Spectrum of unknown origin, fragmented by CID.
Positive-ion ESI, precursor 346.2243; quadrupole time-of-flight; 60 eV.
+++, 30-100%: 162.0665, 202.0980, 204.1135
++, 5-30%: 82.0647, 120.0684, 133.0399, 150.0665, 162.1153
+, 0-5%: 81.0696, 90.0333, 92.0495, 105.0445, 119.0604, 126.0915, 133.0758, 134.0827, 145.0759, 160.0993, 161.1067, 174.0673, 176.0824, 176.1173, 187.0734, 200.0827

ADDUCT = [M+H]+
NEUTRAL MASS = 345.2165
PRECURSOR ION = C18H28N5O2+
FRAGMENTS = 204.1135 C11H14N3O+, 202.0980 C11H12N3O+, 162.0665 C8H8N3O+
FORMULA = C18H27N5O2
RDBE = 8
GROUPS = amide, aniline nitrogen, urea, pyridine, piperidine, pyrrolidine
SMILES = NC(=O)CC1CCN(C(=O)NCc2ccnc(N3CCCC3)c2)CC1
